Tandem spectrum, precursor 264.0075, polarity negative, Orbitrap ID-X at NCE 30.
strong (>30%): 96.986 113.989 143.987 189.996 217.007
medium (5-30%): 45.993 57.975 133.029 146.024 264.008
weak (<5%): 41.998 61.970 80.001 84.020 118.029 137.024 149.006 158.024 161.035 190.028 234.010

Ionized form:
[M-H]-
What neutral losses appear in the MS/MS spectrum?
NO (nitric oxide) to 234.010
Neutral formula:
C10H7N3O4S
Which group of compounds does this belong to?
Benzene and substituted derivatives / Benzoic acids and derivatives
Which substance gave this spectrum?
Tizoxanide
Translate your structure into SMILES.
O=C(Nc1ncc([N+](=O)[O-])s1)c1ccccc1O
